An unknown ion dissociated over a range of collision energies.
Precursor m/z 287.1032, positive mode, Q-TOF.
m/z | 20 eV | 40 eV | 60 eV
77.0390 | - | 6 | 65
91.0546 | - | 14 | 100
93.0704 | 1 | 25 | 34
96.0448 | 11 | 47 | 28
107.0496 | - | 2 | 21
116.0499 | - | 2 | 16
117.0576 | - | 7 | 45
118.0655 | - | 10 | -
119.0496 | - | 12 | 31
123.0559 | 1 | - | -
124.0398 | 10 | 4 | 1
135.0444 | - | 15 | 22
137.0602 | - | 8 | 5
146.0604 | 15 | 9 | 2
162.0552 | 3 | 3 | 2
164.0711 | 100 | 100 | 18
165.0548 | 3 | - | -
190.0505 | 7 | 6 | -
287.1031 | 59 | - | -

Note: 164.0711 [C9H10NO2+] is the top peak at low CE, replaced by 91.0546 [C7H7+] once the energy is high.
{"adduct": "[M+H]+", "fragments": "164.0711 C9H10NO2+, 146.0604 C9H8NO+, 135.0444 C8H7O2+, 119.0496 C8H7O+, 117.0576 C8H7N+, 116.0499 C8H6N+, 107.0496 C7H7O+, 96.0448 C5H6NO+", "formula": "C15H14N2O4", "smiles": "Cc1cc(CC(=O)N2Cc3ccc(C(=O)O)cc3C2)no1"}
